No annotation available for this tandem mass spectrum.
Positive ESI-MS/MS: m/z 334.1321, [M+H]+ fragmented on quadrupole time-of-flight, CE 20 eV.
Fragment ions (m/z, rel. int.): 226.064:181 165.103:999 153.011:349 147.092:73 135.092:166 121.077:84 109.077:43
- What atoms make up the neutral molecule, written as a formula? C17H20ClN3O2
- Structure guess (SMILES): Cc1ccc(C(=O)NC2CCOC(c3cnn(C)c3)C2)c(Cl)c1
- Identified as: 2-chloro-4-methyl-N-[2-(1-methyl-1H-pyrazol-4-yl)oxan-4-yl]benzamide
